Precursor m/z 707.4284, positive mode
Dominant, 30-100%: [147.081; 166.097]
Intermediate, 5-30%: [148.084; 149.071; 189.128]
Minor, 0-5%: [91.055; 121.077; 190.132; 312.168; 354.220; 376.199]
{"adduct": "[2M+H]+", "formula": "C21H27N3O2", "fragments": "189.128 C13H17O+, 166.097 C8H12N3O+, 149.071 C8H9N2O+, 147.081 C10H11O+", "smiles": "C1C(C(=O)NC2CCCc3ccc(OC(C)C)cc32)C1c1cnn(C)c1", "instrument": "Bruker timsTOF Pro 2", "collision_energy": "60 eV", "ccs": "273.9"}
